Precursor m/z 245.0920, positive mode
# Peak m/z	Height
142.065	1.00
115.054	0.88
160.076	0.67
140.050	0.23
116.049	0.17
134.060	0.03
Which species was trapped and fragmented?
[M+H]+
Formulas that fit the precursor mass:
C13H12N2O3 (-0.3 ppm), C11H14F2N2S (+0.6 ppm), C5H14ClFN6O2 (-1.5 ppm); 11 CHNOPSFCl formulas within 5 ppm
Assigned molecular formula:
C13H12N2O3
Formula, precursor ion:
C13H13N2O3+
Resolved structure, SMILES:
Cc1cc(C(=O)NCC(=O)O)nc2ccccc12
Instrument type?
Orbitrap ID-X
Collision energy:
60% (normalized)
